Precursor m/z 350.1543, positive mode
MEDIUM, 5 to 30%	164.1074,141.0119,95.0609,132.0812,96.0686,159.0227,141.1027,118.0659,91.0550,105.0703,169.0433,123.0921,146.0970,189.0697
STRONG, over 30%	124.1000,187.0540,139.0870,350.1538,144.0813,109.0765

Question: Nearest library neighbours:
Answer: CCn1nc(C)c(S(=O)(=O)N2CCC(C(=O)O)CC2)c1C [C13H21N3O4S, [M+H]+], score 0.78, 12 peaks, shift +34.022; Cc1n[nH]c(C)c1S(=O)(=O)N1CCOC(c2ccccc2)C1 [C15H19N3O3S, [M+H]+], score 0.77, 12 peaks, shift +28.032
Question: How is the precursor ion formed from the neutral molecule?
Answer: [M+H]+
Question: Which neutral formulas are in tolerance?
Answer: C12H26F3N3OS2 (+0.2 ppm), C12H26F2NO6P (+1.3 ppm), C16H28ClNO3S (-2.3 ppm), C17H23N3O3S (+2.9 ppm), C10H20FN9O2S (+7.3 ppm); 60 CHNOPSFCl formulas within 10 ppm
Question: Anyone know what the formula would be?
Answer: C17H23N3O3S
Question: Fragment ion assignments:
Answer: 164.1074 C10H14NO+; 144.0813 C10H10N+; 141.0119 C5H5N2OS+; 124.1000 C7H12N2+; 109.0765 C6H9N2+
Question: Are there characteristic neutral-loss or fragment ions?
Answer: 91.0550 = benzyl/tropylium
Question: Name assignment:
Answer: 4-[(1-ethyl-3,5-dimethyl-1H-pyrazol-4-yl)sulfonyl]-2-phenylmorpholine
Question: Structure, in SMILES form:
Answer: CCn1nc(C)c(S(=O)(=O)N2CCOC(c3ccccc3)C2)c1C
Question: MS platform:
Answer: Bruker timsTOF Pro 2
Question: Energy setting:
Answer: 40 eV
Question: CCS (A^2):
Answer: 184.9
